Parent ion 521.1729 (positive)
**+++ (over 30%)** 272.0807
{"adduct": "[2M+Na]+", "neutral_mass": "249.0914", "formula": "C12H12FN3O2", "instrument": "Bruker timsTOF Pro 2", "collision_energy": "20 eV", "ccs": "224.0"}
